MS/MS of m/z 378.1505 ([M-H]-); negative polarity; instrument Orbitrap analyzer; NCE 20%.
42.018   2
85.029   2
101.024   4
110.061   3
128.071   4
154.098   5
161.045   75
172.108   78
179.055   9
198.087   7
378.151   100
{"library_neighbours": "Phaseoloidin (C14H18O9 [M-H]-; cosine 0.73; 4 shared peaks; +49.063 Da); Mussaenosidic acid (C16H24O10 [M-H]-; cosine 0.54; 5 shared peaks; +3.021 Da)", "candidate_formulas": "C23H22FNO3 (-1.6 ppm), C12H24F3N3O7 (+3.0 ppm), C14H25N3O9 (-3.4 ppm), C21H22ClN5 (+3.7 ppm), C16H27FNO6P (+4.7 ppm); 42 CHNOPSFCl formulas within 5 ppm", "formula": "C14H25N3O9", "precursor_ion": "C14H24N3O9-", "class": "Organooxygen compounds / Carbohydrates and carbohydrate conjugates", "smiles": "CC1OC(OC2C(O)C(O)C(O)C(O)C2O)C(N)CC1N=C(N)C(=O)O", "name": "Kasuminl", "main_family": "Streptomycetaceae"}
